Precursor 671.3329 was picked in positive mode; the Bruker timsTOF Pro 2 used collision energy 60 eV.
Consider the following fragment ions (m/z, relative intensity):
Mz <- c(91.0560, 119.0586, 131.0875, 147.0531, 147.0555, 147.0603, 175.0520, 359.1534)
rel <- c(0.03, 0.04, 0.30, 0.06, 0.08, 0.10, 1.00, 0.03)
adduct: [2M+H]+
formula: C20H21N3O2
smiles: Cc1ccn(CC(=O)N(C)C2CCCc3ccccc32)c(=O)c1C#N
